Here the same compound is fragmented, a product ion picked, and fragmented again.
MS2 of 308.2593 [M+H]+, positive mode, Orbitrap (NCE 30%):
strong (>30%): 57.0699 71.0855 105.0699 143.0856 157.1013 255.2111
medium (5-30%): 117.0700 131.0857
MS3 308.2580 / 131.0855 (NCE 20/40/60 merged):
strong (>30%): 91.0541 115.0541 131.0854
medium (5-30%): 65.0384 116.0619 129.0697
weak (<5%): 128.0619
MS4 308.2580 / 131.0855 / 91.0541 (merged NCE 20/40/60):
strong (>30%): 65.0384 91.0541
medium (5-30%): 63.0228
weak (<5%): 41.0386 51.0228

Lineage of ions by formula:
C19H34NO2+, minus C9H23NO2 gives C10H11+, minus C3H4 gives C7H7+
1. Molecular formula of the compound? C19H33NO2
2. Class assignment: Organic nitrogen compounds > Organonitrogen compounds > Amines
3. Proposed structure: CCCCCCCCc1ccc(CCC(N)(CO)CO)cc1
4. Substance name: Fingolimod
